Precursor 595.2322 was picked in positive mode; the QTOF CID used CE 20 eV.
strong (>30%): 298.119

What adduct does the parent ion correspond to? [2M+H]+
Which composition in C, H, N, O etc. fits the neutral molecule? C16H15N3O3
Annotate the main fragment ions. 298.119 C16H16N3O3+
